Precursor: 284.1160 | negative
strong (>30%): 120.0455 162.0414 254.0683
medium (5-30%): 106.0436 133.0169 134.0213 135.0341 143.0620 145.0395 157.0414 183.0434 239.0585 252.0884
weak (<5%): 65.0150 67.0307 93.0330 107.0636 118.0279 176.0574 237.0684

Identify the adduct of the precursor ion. [M-H]-. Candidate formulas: C9H18F3N5S (-0.8 ppm), C14H15N5O2 (+2.5 ppm), C10H20FNO7 (+3.1 ppm), C8H17F2N5O4 (-5.6 ppm), C11H19N5O2S (-9.4 ppm); 21 CHNOPSFCl formulas within 10 ppm. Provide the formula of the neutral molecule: C14H15N5O2. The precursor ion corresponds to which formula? C14H14N5O2-. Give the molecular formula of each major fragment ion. 254.0683 C12H8N5O2-; 252.0884 C13H10N5O-; 239.0585 C12H7N4O2-; 162.0414 C6H4N5O-; 133.0169 C5HN4O-. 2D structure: COc1ccccc1CN(C)c1nc(=O)c2cn[nH]c2[nH]1. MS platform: Bruker timsTOF Pro 2. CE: 40 eV. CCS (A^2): 170.5.
